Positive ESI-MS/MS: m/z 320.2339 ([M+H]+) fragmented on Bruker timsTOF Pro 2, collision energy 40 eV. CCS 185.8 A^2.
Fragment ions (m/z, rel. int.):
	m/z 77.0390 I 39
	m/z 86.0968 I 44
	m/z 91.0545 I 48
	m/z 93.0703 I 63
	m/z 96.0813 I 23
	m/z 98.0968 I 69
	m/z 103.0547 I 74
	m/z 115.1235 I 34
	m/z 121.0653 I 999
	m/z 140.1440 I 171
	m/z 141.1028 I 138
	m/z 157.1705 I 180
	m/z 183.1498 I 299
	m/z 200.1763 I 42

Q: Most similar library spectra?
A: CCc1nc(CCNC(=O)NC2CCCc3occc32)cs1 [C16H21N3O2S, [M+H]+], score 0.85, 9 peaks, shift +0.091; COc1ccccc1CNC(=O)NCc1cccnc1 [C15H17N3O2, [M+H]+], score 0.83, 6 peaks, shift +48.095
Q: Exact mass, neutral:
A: 319.2260
Q: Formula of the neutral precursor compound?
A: C18H29N3O2
Q: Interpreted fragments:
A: 183.1498 C10H19N2O+, 157.1705 C9H21N2+, 141.1028 C7H13N2O+, 140.1440 C9H18N+, 121.0653 C8H9O+
Q: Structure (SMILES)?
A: CC(C)N1CCCC(CNC(=O)NC2CCCc3occc32)C1
